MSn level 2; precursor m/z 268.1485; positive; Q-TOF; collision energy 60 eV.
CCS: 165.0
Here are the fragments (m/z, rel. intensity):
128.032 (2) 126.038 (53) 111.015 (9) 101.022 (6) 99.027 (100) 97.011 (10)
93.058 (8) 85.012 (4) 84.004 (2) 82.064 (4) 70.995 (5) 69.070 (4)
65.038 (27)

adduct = [M+H]+
formula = C13H21N3OS
smiles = CCc1cnc(CNC(=O)N(C)C(C)C2CC2)s1
